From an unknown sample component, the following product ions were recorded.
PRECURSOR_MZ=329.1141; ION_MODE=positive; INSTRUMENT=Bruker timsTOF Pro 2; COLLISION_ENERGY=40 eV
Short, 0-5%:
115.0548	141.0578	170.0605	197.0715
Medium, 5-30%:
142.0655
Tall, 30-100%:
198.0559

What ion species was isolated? [M+H]+. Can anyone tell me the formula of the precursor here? C17H17N2O5+. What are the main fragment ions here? 198.0559 C12H8NO2+, 170.0605 C11H8NO+, 142.0655 C10H8N+. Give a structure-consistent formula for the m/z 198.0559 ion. C12H8NO2+. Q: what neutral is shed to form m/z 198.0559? C5H9NO3. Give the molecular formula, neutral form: C17H16N2O5. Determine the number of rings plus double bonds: 11. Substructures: carboxylic acid; amide; benzene ring; pyridine; morpholine. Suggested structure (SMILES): c1(C(=O)N2CCOC(C(=O)O)C2)ccc(Oc2cccnc2)cc1.
